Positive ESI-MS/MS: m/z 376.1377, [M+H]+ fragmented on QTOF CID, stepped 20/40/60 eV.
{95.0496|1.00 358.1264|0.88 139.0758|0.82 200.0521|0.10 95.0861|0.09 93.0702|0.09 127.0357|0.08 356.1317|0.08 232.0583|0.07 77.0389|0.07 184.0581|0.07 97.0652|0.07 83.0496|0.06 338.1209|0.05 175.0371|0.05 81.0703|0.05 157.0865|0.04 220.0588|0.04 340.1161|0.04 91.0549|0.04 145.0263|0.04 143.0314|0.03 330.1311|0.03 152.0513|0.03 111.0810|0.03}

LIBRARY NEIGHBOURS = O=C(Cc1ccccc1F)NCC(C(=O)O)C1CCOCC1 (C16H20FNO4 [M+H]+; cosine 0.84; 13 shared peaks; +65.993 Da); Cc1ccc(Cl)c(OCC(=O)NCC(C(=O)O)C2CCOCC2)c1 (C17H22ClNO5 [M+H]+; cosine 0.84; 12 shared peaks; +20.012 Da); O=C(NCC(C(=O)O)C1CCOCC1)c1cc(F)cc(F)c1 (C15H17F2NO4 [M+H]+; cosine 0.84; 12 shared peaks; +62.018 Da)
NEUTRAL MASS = 375.1294
CANDIDATE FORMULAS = C18H16F3N5O (-0.7 ppm), C17H20F3NO5 (+2.8 ppm), C15H17F4N5O2 (-3.8 ppm), C12H27ClFN5OS2 (-6.8 ppm); 97 CHNOPSFCl formulas within 10 ppm
FORMULA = C17H20F3NO5
FRAGMENTS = 358.1264 C17H19F3NO4+, 200.0521 C9H8F2NO2+, 139.0758 C8H11O2+, 95.0861 C7H11+, 95.0496 C6H7O+
GROUPS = carboxylic acid, amide, benzene ring, trifluoromethyl
SMILES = O=C(COc1ccccc1C(F)(F)F)NCC(C(=O)O)C1CCOCC1
NAME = 2-(oxan-4-yl)-3-{2-[2-(trifluoromethyl)phenoxy]acetamido}propanoic acid
